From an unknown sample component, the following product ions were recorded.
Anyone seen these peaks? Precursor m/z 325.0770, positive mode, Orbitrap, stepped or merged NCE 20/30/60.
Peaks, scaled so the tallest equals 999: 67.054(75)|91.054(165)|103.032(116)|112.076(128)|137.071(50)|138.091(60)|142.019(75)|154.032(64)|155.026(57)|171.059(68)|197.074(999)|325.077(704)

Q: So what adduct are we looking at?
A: [M+H]+
Q: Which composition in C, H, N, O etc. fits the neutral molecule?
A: C15H17ClN2O2S
Q: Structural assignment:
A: O(CCSc1nc(=O)cc(CCC)[nH]1)c1ccc(Cl)cc1
